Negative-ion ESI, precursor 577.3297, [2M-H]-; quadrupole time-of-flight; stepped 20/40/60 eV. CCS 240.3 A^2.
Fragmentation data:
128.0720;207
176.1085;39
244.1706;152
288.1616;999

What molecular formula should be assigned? C17H23NO3
Annotate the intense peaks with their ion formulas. 288.1616 C17H22NO3-; 244.1706 C16H22NO-; 176.1085 C11H14NO-; 128.0720 C6H10NO2-
Inferred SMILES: Cc1cc(C)cc(CCC(=O)N2CCCC(C(=O)O)C2)c1
